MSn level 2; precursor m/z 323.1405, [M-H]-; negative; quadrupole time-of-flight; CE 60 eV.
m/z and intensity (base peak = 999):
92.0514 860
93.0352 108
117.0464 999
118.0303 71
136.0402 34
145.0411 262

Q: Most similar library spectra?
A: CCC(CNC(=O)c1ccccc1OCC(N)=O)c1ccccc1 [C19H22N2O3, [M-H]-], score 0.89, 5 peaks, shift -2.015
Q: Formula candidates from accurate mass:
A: C19H20N2O3 (+1.2 ppm), C9H21FN8O2S (-4.5 ppm), C12H25N2O6P (+8.5 ppm); 43 CHNOPSFCl formulas within 10 ppm
Q: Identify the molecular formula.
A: C19H20N2O3
Q: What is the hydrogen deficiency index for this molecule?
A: 11
Q: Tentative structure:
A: NC(=O)COc1ccccc1C(=O)NC1CCc2ccccc2C1
